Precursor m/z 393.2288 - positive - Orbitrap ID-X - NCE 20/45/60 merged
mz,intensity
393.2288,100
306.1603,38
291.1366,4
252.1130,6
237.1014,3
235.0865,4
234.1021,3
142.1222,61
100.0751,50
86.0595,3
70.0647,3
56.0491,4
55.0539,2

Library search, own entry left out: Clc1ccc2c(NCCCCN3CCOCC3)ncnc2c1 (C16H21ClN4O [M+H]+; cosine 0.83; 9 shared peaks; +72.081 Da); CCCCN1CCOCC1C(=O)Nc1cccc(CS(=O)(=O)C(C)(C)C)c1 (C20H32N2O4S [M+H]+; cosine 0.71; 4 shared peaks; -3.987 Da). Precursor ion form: [M+H]+. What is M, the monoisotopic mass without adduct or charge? 392.2212. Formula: C23H28N4O2. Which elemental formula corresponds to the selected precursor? C23H29N4O2+. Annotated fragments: 306.1603 C19H20N3O+; 252.1130 C15H14N3O+; 235.0865 C15H11N2O+; 142.1222 C8H16NO+; 100.0751 C5H10NO+. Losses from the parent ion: C4H9NO (morpholine) to 306.1603. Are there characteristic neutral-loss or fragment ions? 100.0751 = methylene-morpholinium. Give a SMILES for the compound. CCC(CN1CCOCC1)Nc1nc(-c2ccc(OC)cc2)nc2ccccc12. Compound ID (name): 2-(4-METHOXYPHENYL)-N-[1-(MORPHOLIN-4-YL)BUTAN-2-YL]QUINAZOLIN-4-AMINE.
